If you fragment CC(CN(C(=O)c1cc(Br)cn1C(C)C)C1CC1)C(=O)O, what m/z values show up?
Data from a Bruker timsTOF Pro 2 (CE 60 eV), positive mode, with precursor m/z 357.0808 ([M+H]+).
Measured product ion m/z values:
mass 92.9337, rel 9; mass 116.9339, rel 10; mass 143.9450, rel 70, label C4H3BrN+; mass 171.9401, rel 100, label C5H3BrNO+; mass 213.9872, rel 3, label C8H9BrNO+
CCS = 174.7
